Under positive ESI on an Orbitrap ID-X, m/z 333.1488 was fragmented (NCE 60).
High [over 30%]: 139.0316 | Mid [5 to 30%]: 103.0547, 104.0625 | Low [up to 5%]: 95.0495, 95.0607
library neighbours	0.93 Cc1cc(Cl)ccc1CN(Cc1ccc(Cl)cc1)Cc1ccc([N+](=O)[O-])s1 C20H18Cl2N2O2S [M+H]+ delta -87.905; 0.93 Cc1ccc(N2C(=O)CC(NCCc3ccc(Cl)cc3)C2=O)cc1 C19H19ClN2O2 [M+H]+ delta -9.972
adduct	[M+H]+
neutral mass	332.1404
candidate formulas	C13H22FN4O3P (+0.5 ppm), C15H20N6OS (-1.2 ppm), C17H21ClN4O (+3.4 ppm), C12H21FN6O2S (-4.7 ppm); 27 CHNOPSFCl formulas within 5 ppm
formula	C17H21ClN4O
precursor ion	C17H22ClN4O+
rdbe	9
groups	lactam; secondary amine; benzene ring; pyrazole; aryl chloride
smiles	Cc1cc(Cl)ccc1CNC1CCC(=O)NC1c1ccnn1C
